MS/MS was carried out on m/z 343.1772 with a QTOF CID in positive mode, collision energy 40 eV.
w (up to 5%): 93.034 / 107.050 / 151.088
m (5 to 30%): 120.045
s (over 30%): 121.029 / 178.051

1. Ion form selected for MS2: [M+H]+
2. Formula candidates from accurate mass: C10H24ClFN8O2 (+1.3 ppm), C18H22N4O3 (+2.1 ppm), C12H23N8O2P (+5.2 ppm); 47 CHNOPSFCl formulas within 10 ppm
3. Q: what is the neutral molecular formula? C18H22N4O3
4. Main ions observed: 178.051 C9H8NO3+; 121.029 C7H5O2+; 120.045 C7H6NO+
5. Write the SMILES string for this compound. Cc1cnn(C2CCCN(C(=O)c3ccc(OCC(N)=O)cc3)C2)c1
